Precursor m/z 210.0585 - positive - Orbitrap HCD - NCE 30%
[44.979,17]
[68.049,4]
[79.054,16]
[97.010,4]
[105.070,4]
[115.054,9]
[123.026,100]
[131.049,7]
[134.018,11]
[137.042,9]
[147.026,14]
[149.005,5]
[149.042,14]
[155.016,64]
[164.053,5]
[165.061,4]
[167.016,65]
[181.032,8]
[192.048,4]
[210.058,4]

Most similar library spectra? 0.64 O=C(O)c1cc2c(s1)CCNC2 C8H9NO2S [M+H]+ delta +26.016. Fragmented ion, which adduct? [M+H]+. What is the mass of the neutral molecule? 209.0510. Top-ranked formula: C10H11NO2S. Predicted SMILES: O=C(O)c1cc2c(s1)CN(C1CC1)C2.
